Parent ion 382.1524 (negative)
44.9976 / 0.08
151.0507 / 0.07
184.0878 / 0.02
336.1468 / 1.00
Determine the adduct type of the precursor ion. [M+HCOO]-. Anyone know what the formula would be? C18H19N5O2. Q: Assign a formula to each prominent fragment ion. 336.1468 C18H18N5O2-; 151.0507 C7H7N2O2-. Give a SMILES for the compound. Cc1oncc1C(=O)NCCn1nc(-c2ccccn2)cc1C1CC1. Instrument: Orbitrap ID-X. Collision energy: 15% (normalized).
